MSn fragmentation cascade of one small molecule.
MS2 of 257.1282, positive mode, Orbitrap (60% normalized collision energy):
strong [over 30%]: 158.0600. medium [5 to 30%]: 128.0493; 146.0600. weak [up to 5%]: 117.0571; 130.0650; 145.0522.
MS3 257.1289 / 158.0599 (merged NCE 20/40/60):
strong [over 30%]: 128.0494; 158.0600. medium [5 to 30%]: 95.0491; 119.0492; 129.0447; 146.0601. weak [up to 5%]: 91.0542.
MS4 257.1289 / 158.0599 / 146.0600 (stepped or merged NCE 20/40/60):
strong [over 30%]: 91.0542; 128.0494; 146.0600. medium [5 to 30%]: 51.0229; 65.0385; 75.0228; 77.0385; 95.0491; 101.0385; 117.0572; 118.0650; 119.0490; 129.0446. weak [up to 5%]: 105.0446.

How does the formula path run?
C15H17N2O2+, minus C5H9NO gives C10H8NO+, minus C gives C9H8NO+
adduct: [M+H]+
formula: C15H16N2O2
smiles: CC1CN(C(=O)COc2cccc3cccnc23)C1
